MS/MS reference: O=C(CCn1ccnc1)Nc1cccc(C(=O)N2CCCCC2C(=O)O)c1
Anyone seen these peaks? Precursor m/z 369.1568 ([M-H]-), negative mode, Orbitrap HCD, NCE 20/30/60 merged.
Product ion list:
**+++ [> 30 %]** 67.0296 / 257.1291 / 301.1189
**++ [5–30 %]** 201.1027 / 203.1181 / 369.1567
**+ [≤ 5 %]** 41.9981 / 144.0450 / 146.0606 / 159.0556 / 174.0554 / 199.0868 / 229.1344 / 255.1132 / 323.1512
